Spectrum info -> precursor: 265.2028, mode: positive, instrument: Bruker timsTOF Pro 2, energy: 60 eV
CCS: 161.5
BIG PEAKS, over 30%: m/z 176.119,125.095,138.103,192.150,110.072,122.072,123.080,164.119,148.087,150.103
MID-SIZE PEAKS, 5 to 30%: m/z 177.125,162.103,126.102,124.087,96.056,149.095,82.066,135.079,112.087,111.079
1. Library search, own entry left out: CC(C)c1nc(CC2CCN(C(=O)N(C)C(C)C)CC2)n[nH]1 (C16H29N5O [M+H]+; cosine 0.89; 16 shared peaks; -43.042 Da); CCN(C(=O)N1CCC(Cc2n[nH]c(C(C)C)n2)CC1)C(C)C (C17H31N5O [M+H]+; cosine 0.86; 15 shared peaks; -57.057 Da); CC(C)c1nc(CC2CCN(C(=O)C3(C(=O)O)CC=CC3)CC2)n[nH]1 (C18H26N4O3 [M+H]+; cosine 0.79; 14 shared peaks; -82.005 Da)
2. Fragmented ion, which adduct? [M+H]+
3. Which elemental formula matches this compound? C14H24N4O
4. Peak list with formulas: 176.119 C10H14N3+; 138.103 C7H12N3+; 125.095 C8H13O+
5. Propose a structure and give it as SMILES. CCC(=O)N1CCC(Cc2n[nH]c(C(C)C)n2)CC1
